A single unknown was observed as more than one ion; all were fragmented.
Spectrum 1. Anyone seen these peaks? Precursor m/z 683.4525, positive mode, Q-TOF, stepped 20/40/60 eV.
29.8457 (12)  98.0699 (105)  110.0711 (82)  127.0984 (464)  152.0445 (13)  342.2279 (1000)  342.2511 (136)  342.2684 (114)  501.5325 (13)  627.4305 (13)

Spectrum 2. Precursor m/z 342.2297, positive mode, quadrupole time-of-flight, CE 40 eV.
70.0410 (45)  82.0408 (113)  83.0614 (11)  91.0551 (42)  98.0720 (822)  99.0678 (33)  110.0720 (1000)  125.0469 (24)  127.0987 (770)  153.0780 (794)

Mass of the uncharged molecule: 341.2226 from 683.4525 as [2M+H]+, 341.2224 from 342.2297 as [M+H]+.
Formula: C19H27N5O. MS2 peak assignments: from the [M+H]+ precursor, 153.0780 C6H9N4O+, 127.0987 C5H11N4+, 110.0720 C5H8N3+, 98.0720 C4H8N3+, 82.0408 C3H4N3+. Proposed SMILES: CCn1cnnc1CNC(=O)NCC1CCC(c2ccccc2)CC1. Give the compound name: 3-[(4-ethyl-4H-1,2,4-triazol-3-yl)methyl]-1-[(4-phenylcyclohexyl)methyl]urea.
